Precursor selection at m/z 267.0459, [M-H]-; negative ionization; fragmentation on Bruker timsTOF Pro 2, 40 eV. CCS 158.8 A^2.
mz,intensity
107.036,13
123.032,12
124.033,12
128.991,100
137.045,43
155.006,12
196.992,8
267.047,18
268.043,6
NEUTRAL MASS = 268.0527
FRAGMENTS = 137.045 C5H5N4O-, 128.991 C6H3ClF-, 107.036 C4H3N4-
FORMULA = C11H10ClFN4O
RDBE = 8
GROUPS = amide, benzene ring, aryl fluoride, aryl chloride
NAME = 3-chloro-N-(1,3-dimethyl-1H-1,2,4-triazol-5-yl)-4-fluorobenzamide
SMILES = c1(C)nc(NC(=O)c2ccc(F)c(Cl)c2)n(C)n1
